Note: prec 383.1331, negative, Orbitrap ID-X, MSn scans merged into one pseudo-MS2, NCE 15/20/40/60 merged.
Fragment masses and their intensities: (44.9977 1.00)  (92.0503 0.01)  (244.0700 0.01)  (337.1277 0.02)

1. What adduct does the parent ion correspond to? [M+HCOO]-
2. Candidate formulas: C12H22F4O6 (-1.0 ppm), C16H17F3N4O (-1.6 ppm), C8H19ClF4N8 (-2.5 ppm), C21H22O2S (+2.5 ppm), C17H22O7 (-4.9 ppm); 29 CHNOPSFCl formulas within 5 ppm
3. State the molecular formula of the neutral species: C16H17F3N4O
4. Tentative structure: O=C(Cn1ccc(C(F)(F)F)n1)N1CCC(Nc2ccccc2)C1
